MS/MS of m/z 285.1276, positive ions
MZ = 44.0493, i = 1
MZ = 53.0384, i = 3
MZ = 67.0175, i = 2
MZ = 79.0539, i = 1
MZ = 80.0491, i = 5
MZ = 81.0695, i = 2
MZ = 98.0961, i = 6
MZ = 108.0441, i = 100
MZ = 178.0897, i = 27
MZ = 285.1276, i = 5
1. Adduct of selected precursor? [M+H]+
2. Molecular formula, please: C13H20N2O3S
3. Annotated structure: Cc1[nH]ccc1C(=O)N1CCCC(S(C)(=O)=O)CC1
4. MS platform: Orbitrap ID-X
5. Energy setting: merged NCE 20/30/60
